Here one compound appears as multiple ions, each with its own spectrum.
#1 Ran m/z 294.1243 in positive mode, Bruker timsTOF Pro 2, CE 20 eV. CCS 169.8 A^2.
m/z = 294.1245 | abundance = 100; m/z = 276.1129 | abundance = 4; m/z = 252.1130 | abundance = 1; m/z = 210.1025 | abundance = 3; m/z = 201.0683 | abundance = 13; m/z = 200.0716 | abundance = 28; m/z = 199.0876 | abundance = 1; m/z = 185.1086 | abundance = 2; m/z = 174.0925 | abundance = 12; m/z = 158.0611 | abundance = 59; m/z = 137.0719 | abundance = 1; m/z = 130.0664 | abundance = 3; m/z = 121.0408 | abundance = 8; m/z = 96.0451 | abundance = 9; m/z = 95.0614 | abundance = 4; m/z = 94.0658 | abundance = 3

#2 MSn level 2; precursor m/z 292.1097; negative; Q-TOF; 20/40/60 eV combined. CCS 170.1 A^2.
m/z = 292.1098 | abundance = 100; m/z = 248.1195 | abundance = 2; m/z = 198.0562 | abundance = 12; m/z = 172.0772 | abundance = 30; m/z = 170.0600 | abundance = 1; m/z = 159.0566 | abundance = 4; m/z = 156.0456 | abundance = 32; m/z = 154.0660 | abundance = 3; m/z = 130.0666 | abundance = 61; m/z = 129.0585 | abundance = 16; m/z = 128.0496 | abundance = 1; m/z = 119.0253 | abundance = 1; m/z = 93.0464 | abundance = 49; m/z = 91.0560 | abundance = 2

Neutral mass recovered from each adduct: 293.1170 from 294.1243 as [M+H]+, 293.1170 from 292.1097 as [M-H]-.
{"formula": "C17H15N3O2", "fragments": "from the [M+H]+ precursor, 276.1129 C17H14N3O+; 200.0716 C12H10NO2+; 174.0925 C11H12NO+; 158.0611 C10H8NO+; 121.0408 C6H5N2O+", "smiles": "N(C(=O)c1c(-c2ccccc2C)noc1C)c1ccncc1"}
